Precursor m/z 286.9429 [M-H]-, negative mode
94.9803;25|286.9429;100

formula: C12H7Cl3O2
instrument: Orbitrap ID-X
collision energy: NCE 15%
